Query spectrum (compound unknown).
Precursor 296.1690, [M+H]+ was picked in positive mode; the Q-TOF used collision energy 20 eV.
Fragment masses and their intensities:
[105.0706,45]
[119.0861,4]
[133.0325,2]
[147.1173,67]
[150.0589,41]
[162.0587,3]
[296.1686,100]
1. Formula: C16H25NO2S
2. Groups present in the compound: sulfone, secondary amine, benzene ring
3. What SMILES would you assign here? Cc1cccc(C(C)(C)CNC2CCCS(=O)(=O)C2)c1
